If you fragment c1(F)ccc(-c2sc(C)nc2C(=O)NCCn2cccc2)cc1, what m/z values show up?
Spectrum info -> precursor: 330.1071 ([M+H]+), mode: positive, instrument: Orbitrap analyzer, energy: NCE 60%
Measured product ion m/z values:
Major (above 30% of base peak): 151.0011 238.0334
Moderate (5-30%): 94.0649 134.0399 178.9961 192.0277 219.0388 220.0231
